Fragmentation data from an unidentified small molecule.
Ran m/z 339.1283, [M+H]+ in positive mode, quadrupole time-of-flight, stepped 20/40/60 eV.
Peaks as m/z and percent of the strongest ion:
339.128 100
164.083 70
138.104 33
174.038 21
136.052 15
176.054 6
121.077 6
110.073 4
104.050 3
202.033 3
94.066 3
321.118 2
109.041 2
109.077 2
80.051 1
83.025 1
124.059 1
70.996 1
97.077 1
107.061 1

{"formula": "C18H18N4OS", "smiles": "Cn1nc2c(c1NC(=O)Cc1csc(-c3ccccc3)n1)CCC2", "name": "N-{2-methyl-2H,4H,5H,6H-cyclopenta[c]pyrazol-3-yl}-2-(2-phenyl-1,3-thiazol-4-yl)acetamide"}
